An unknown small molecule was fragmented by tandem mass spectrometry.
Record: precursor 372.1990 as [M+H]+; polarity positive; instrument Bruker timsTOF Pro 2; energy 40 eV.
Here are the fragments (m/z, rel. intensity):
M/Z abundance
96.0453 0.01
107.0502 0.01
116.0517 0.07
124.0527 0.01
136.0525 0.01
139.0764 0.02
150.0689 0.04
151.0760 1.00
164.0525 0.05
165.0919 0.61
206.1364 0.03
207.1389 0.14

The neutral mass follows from [M+H]+ as 372.1990 - 1.0073 = 371.1917 Da.
Mass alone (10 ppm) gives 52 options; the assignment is C19H27F2NO4, error +2.4 ppm, RDBE 6.
Product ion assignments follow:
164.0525 C6H8F2NO2+, loss of C13H20O2
116.0517 C5H7FNO+, loss of C14H21FO3
Proposed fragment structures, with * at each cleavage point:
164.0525 *C(=O)N1CCC(OC(F)F)C1
Here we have 1-[(3S)-3-(difluoromethoxy)pyrrolidin-1-yl]-2-(3,4-dimethoxyphenyl)-2-ethylbutan-1-one, C19H27F2NO4, whose SMILES is CCC(CC)(C(=O)N1CCC(OC(F)F)C1)c1ccc(OC)c(OC)c1.
